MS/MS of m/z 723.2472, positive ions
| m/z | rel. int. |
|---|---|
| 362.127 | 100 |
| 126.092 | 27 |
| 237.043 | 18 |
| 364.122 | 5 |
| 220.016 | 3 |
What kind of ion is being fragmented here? [2M+H]+. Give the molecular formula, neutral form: C18H20ClN3O3. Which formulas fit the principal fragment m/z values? 362.127 C18H21ClN3O3+; 220.016 C11H7ClNO2+; 126.092 C7H12NO+. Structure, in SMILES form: CC(C)N1CC(NC(=O)Cc2coc(-c3ccc(Cl)cc3)n2)CC1=O. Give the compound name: 2-[2-(4-chlorophenyl)-1,3-oxazol-4-yl]-N-[5-oxo-1-(propan-2-yl)pyrrolidin-3-yl]acetamide. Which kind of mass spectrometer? Bruker timsTOF Pro 2. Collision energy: 20/40/60 eV combined. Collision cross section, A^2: 264.8.
